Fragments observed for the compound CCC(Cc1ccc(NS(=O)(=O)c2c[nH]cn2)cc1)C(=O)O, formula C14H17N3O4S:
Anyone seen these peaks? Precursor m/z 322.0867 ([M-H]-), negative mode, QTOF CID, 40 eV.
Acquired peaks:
66.022 <0.07> C3H2N2-, 67.029 <0.10> C3H3N2-, 82.017 <1.00>, 129.984 <0.95> C3H2N2O2S-, 131.074 <0.10> C9H9N-, 146.097 <0.56> C10H12N-, 192.102 <0.03> C11H14NO2-, 322.089 <0.03> C14H16N3O4S-
